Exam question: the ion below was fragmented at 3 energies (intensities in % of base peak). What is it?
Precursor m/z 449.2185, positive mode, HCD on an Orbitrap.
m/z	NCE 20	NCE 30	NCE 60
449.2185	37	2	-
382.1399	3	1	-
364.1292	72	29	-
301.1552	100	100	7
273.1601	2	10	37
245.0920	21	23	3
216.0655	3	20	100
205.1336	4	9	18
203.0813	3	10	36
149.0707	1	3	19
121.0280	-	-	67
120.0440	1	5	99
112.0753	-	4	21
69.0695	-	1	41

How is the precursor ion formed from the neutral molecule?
[M+H]+
Key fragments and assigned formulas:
364.1292 C20H18N3O4+, 273.1601 C16H21N2O2+, 245.0920 C13H13N2O3+, 216.0655 C12H10NO3+, 205.1336 C12H17N2O+, 203.0813 C11H11N2O2+, 149.0707 C8H9N2O+, 120.0440 C7H6NO+
Formula:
C25H28N4O4
Can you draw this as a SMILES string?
COc1ccccc1-c1noc(CCCC(=O)Nc2ccc(C(=O)N3CCCCC3)cc2)n1
